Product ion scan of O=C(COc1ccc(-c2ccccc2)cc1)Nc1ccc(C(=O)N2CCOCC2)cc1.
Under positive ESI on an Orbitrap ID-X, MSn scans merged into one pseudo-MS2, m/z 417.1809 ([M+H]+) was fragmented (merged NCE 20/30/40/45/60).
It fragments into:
s (>30%):
105.0571 [C7H7N+], 120.0442 [C7H6NO+], 132.0442 [C8H6NO+], 160.0392 [C9H6NO2+], 330.1123 [C21H16NO3+], 417.1807 [C25H25N2O4+]
m (5-30%):
65.0385 [C5H5+], 92.0493 [C6H6N+], 104.0493 [C7H6N+], 119.0364 [C7H5NO+], 121.0282, 133.0520 [C8H7NO+], 152.0619 [C12H8+], 153.0697 [C12H9+], 155.0853 [C12H11+], 183.0805 [C13H11O+]
w (<5%):
50.0151 [C4H2+], 51.0229 [C4H3+], 76.0306 [C6H4+], 77.0385 [C6H5+]
